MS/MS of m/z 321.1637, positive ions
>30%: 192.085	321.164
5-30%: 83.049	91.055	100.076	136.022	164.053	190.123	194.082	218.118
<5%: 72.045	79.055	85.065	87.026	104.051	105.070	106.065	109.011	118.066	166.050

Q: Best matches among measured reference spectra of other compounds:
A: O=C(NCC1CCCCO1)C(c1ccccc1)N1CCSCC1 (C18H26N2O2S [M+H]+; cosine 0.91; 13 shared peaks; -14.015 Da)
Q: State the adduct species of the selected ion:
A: [M+H]+
Q: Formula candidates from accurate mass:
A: C17H24N2O2S (+1.8 ppm), C14H22F2N2O4 (+5.2 ppm), C14H26Cl2N4 (+9.3 ppm), C12H22F2N6S (-9.5 ppm); 34 CHNOPSFCl formulas within 10 ppm
Q: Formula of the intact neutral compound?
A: C17H24N2O2S
Q: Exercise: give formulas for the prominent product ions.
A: 218.118 C13H16NO2+; 192.085 C11H14NS+; 190.123 C12H16NO+; 164.053 C9H10NS+; 106.065 C7H8N+; 100.076 C5H10NO+; 91.055 C7H7+; 83.049 C5H7O+
Q: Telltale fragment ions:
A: 91.055 = benzyl/tropylium
Q: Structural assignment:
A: O=C(NCC1CCCO1)C(c1ccccc1)N1CCSCC1
Q: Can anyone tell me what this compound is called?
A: N-[(oxolan-2-yl)methyl]-2-phenyl-2-(thiomorpholin-4-yl)acetamide
Q: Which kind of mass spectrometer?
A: Bruker timsTOF Pro 2
Q: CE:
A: 20/40/60 eV combined
Q: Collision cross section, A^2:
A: 178.4
